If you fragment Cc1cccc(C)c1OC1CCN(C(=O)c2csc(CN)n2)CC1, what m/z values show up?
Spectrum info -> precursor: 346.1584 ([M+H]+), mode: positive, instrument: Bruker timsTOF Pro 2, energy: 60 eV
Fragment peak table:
# HIGH [> 30 %]
111.986
# MID [5–30 %]
141.012, 135.081, 124.994, 96.999, 83.991
# LOW [≤ 5 %]
69.988
Collision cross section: 185.5
